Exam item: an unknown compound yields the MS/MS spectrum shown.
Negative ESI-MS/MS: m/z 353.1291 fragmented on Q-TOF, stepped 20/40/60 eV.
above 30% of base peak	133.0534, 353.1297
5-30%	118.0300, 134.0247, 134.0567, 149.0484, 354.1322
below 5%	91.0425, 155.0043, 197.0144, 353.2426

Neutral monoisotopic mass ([M-H]-): 353.1291 + 1.0073 = 354.1364 Da
Of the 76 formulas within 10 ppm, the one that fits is C15H22N4O4S (+0.6 ppm, RDBE 7).
Fragments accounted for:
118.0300 C7H4NO-, loss of C8H17N3O3S
91.0425 C6H5N-, loss of C9H16N3O4S
Pieces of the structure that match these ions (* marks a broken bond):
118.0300 *C(=O)Nc1ccc(*)cc1
91.0425 *Nc1ccc(*)cc1
Confirmed: CC(=O)Nc1ccc(S(=O)(=O)N2CCN(C(=O)N(C)C)CC2)cc1 (C15H22N4O4S).
